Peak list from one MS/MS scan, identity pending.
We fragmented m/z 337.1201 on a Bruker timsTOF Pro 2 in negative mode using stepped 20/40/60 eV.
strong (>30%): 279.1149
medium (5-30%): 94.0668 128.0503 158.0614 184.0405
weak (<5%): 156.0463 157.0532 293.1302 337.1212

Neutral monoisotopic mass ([M-H]-): 337.1201 + 1.0073 = 338.1274 Da
Candidates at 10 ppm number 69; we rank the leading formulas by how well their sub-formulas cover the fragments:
C12H18N8O2S +0.1 ppm, 100%
C16H19FN2O5 -1.3 ppm, 100%
C19H18N2O4 +2.1 ppm, 100%
Parsimony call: C19H18N2O4 (+2.1 ppm, RDBE 12) beats C12H18N8O2S, which covers the fragments equally but needs more heteroatom kinds.
Key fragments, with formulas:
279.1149 C17H15N2O2-, loss of C2H2O2
184.0405 C11H6NO2-, loss of C8H11NO2
158.0614 C10H8NO-, loss of C9H9NO3
157.0532 C10H7NO-, loss of C9H10NO3
128.0503 C9H6N-, loss of C10H11NO4
94.0668 C6H8N-, loss of C13H9NO4
Possible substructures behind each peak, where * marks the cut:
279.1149 *Oc1ccc(NC(=O)c2cc(C)[nH]c2C)c2ccccc12
184.0405 *Oc1ccc(NC(*)=O)c2ccccc12
158.0614 *Nc1ccc(O*)c2ccccc12
157.0532 *Nc1ccc(O*)c2ccccc12
ID: Cc1cc(C(=O)Nc2ccc(OCC(=O)O)c3ccccc23)c(C)[nH]1  FORMULA: C19H18N2O4
